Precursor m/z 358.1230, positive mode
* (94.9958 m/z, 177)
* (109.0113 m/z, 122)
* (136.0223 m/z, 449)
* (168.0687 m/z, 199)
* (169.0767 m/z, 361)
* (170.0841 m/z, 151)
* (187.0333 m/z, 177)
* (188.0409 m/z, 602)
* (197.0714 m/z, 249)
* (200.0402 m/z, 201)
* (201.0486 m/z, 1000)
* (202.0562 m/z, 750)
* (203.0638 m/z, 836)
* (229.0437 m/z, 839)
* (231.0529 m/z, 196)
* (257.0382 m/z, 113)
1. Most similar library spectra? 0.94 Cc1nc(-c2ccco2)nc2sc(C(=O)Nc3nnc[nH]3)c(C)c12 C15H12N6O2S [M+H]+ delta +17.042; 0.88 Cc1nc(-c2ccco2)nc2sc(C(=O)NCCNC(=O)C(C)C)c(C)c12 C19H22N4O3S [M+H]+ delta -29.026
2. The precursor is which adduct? [M+H]+
3. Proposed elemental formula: C18H19N3O3S
4. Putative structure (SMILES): Cc1nc(-c2ccco2)nc2sc(C(=O)NCC3CCOC3)c(C)c12
5. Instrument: Bruker timsTOF Pro 2
6. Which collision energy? 60 eV
7. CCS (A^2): 187.2
